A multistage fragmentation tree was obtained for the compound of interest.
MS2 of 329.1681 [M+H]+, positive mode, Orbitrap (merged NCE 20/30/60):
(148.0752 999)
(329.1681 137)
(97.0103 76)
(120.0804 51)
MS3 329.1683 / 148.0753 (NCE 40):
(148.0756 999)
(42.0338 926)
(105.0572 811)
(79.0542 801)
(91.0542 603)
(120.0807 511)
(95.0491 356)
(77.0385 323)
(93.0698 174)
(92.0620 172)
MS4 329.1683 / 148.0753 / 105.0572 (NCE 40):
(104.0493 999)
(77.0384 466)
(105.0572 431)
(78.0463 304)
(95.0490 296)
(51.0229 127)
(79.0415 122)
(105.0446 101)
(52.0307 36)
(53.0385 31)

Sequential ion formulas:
C19H25N2OS+, minus C10H15NS gives C9H10NO+, minus C2H3O gives C7H7N+
- Empirical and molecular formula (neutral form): C19H24N2OS
- Assigned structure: CN(C)c1ccc(C(=O)NCC2(c3cccs3)CCCC2)cc1
